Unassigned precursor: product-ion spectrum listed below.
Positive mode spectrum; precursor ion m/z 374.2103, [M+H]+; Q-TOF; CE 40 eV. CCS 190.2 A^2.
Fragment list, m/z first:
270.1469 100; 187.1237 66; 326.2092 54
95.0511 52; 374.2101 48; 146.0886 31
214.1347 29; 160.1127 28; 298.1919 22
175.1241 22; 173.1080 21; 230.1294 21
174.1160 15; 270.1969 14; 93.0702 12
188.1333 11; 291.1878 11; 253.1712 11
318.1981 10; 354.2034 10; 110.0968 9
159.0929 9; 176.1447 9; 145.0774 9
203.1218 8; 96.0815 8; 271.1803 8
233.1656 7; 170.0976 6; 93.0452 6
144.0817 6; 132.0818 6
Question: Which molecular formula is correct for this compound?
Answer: C18H24FN7O
Question: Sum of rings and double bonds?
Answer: 10
Question: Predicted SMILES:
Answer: O=C(NCC12CCCC1CN(c1ccc3nnnn3n1)C2)C1(F)CCCC1
